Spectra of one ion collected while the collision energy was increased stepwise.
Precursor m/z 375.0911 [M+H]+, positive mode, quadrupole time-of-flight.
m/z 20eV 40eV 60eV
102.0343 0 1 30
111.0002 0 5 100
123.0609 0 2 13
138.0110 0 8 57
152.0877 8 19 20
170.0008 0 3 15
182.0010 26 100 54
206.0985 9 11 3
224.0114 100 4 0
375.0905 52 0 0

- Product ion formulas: 224.0114 C10H7ClNO3+, 206.0985 C12H13FNO+, 170.0008 C7H5ClNO2+, 152.0877 C9H11FN+, 138.0110 C7H5ClN+, 123.0609 C8H8F+, 102.0343 C7H4N+
- What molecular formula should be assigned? C19H16ClFN2O3
- Top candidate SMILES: O=C(CCn1c(=O)oc2cc(Cl)ccc21)N1CCc2cc(F)ccc2C1
